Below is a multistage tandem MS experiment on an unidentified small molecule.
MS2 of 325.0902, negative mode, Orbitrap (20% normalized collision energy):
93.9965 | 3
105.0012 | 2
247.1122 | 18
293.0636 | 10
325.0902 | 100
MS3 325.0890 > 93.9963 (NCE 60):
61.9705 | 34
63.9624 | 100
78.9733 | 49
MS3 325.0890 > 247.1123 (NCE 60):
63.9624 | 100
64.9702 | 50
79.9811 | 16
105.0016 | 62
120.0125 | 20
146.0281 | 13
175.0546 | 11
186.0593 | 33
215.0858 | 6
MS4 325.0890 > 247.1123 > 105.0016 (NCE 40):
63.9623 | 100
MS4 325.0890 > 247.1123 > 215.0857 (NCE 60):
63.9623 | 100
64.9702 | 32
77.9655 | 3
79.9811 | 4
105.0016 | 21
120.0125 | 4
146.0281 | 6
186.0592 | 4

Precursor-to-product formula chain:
C11H21N2O5S2- -(C10H17NO3S)-> CH4NO2S-
C11H21N2O5S2- -(CH2O2S)-> C10H19N2O3S- -(C7H14N2O)-> C3H5O2S-
C11H21N2O5S2- -(CH2O2S)-> C10H19N2O3S- -(CH4O)-> C9H15N2O2S-
- What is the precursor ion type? [M-H]-
- Predicted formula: C11H22N2O5S2
- Identify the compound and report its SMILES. COC1(CNS(=O)(=O)C2CC2)CCN(S(C)(=O)=O)CC1
